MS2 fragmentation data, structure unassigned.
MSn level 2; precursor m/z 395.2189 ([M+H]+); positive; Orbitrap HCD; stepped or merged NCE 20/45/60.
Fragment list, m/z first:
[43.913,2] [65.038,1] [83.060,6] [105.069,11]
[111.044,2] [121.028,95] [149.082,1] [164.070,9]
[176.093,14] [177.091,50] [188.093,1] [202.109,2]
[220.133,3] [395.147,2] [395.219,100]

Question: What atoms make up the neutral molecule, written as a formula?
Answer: C21H26N6O2
Question: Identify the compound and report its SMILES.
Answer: CCCCOc1ccc(C(=O)NCCNc2cc(-n3ccnc3C)ncn2)cc1
